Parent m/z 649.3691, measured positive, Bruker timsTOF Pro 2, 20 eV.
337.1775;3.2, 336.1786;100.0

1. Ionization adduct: [2M+Na]+
2. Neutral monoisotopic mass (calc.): 313.1903
3. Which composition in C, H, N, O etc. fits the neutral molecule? C17H23N5O
